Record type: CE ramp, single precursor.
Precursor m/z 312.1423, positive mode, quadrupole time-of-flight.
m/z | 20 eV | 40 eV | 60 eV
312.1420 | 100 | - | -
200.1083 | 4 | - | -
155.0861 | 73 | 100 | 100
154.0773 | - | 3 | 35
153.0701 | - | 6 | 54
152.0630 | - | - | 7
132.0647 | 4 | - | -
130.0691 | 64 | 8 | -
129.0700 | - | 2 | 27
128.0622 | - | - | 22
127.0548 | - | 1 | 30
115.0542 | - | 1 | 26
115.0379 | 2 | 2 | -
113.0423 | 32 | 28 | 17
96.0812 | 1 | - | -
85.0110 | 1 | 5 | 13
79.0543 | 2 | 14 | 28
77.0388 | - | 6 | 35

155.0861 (C12H11+) becomes the base peak at high energy, while 312.1420 (C19H22NOS+) holds that role at low energy.
ADDUCT	[M+H-H2O]+
FORMULA	C19H23NO2S
SMILES	CC(C(=O)NCC1(O)CCSCC1)c1ccc2ccccc2c1
